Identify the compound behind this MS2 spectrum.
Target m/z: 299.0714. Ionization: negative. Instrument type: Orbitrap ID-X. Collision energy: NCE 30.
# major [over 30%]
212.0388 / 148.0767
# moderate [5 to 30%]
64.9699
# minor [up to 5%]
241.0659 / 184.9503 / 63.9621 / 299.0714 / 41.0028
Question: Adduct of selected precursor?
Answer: [M-H]-
Question: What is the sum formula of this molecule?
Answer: C12H16N2O5S
Question: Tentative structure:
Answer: CN(CC(=O)O)S(=O)(=O)c1cc(NC(C)=O)ccc1C
